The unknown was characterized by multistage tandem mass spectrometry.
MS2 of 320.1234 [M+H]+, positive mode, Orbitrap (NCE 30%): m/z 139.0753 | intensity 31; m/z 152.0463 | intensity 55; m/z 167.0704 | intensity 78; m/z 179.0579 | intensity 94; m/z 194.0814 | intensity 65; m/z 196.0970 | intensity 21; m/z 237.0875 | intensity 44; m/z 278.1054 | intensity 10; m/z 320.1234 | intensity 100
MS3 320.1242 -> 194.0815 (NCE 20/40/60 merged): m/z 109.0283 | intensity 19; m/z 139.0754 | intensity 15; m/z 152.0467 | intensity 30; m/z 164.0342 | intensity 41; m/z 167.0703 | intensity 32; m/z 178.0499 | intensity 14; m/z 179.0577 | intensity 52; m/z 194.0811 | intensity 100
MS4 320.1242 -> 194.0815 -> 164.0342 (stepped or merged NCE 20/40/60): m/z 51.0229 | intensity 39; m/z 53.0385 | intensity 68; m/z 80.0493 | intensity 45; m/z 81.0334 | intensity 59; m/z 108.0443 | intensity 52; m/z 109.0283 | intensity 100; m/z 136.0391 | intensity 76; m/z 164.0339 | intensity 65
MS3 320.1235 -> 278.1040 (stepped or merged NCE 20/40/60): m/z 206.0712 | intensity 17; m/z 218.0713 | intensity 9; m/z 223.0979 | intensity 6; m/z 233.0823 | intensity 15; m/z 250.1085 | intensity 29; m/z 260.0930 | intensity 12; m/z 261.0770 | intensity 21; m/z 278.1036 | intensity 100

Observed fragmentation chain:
C15H18N3O5+ -(C5H6N2O2)-> C10H12NO3+ -(C2H6)-> C8H6NO3+
C15H18N3O5+ -(CH2N2)-> C14H16NO5+
Q: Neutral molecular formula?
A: C15H17N3O5
Q: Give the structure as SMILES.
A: COc1cc(OC)c(OC)cc1C=NNC(=O)c1cc(C)on1
